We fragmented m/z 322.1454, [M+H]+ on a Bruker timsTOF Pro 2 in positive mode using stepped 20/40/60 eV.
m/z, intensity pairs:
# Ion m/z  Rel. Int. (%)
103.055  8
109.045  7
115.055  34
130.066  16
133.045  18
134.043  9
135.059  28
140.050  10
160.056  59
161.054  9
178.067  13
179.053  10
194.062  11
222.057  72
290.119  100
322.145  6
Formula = C17H20FNO4
Fragments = 290.119 C16H17FNO3+; 222.057 C11H9FNO3+; 160.056 C10H7FN+
Diagnostic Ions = 109.045 = fluorobenzyl
Rdbe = 8
Smiles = COC1(CC(=O)N2CCc3cc(F)c(C(=O)O)cc3C2)CCC1
